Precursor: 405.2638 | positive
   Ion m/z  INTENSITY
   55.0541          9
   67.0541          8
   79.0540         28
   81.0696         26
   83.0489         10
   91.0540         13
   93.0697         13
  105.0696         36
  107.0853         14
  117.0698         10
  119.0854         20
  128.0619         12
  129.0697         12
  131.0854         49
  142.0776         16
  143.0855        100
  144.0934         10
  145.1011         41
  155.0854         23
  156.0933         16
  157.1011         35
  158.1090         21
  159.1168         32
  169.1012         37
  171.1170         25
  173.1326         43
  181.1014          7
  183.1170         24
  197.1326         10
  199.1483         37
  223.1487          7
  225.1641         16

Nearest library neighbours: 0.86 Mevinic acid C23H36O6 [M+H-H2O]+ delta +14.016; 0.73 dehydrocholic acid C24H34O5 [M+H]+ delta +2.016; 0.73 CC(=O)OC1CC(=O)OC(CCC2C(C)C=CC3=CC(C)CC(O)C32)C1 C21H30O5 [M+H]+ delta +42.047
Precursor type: [M+H]+
Neutral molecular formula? C24H36O5
Deduce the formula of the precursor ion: C24H37O5+
Class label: Lactones / Delta valerolactones
Assigned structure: C1=CC2=CC(C)CC(OC(=O)C(C)CC)C2C(CCC2CC(O)CC(=O)O2)C1C
Title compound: lovastatin
Biological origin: Aspergillus terreus, Monascus ruber, Monascus purpureus, Monascus pilosus, among others
Which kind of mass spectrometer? Orbitrap ID-X
Energy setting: NCE 60%
